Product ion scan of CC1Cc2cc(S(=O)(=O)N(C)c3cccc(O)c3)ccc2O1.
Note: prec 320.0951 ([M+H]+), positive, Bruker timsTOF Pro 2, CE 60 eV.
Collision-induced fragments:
	122.061: 1.00 (C7H8NO+)
	77.039: 0.09 (C6H5+)
	103.055: 0.08 (C8H7+)
	79.055: 0.07 (C6H7+)
	94.042: 0.06 (C6H6O+)
	133.066: 0.04 (C9H9O+)
	105.071: 0.03 (C8H9+)
	149.061: 0.02
